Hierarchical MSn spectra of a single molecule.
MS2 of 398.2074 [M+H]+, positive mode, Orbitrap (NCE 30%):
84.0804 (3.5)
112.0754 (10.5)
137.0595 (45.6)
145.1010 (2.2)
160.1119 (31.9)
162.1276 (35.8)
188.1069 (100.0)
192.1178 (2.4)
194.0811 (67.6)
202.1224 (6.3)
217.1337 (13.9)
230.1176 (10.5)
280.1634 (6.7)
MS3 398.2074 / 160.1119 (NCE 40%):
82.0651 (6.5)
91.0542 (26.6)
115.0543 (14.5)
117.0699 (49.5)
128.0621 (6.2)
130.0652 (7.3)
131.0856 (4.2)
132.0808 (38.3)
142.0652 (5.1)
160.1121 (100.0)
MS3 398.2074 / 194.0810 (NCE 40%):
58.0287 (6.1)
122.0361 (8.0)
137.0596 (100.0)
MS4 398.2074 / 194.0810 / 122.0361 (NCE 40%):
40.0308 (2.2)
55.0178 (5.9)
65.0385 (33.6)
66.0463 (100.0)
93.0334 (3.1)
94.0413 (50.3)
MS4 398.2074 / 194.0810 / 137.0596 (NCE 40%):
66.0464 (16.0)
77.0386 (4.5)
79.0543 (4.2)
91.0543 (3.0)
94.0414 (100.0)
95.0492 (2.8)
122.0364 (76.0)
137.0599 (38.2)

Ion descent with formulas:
C22H28N3O4+, minus C11H14N2O4 gives C11H14N+
C22H28N3O4+, minus C12H16N2O gives C10H12NO3+, minus C3H6NO gives C7H6O2+
C22H28N3O4+, minus C12H16N2O gives C10H12NO3+, minus C2H3NO gives C8H9O2+
Write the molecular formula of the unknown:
C22H27N3O4
Assigned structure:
COc1cc(CNC(=O)N2CCCC2Cc2ccccc2)ccc1OCC(N)=O
